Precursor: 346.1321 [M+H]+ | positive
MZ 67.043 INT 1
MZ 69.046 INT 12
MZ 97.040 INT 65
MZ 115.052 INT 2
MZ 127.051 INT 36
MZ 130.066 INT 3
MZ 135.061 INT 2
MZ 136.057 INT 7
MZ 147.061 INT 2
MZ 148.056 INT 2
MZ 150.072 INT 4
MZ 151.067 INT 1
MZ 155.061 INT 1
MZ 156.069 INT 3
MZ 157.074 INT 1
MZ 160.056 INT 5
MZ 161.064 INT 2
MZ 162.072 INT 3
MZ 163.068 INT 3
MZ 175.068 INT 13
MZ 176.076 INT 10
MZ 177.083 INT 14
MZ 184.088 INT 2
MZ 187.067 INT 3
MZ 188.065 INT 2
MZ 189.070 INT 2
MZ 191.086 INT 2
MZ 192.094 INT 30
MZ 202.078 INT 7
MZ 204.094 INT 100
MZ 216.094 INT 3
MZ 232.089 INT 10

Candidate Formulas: C13H25F2NO3S2 (+1.3 ppm), C10H24ClN5O4S (+3.1 ppm), C16H16FN5O3 (+3.2 ppm), C13H17F6N3O (-8.0 ppm), C14H24N3O3PS (-8.0 ppm); 64 CHNOPSFCl formulas within 10 ppm
Formula: C16H16FN5O3
Fragments: 232.089 C12H11FN3O+, 204.094 C11H11FN3+, 192.094 C10H11FN3+, 177.083 C10H10FN2+, 175.068 C10H8FN2+, 127.051 C5H7N2O2+, 97.040 C4H5N2O+, 69.046 C3H5N2+
Rdbe: 11
Smiles: Cc1ccc(F)c(-c2cc(NC(=O)COCc3nc(C)no3)[nH]n2)c1
Instrument: Bruker timsTOF Pro 2
Collision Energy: 40 eV
Ccs: 181.1
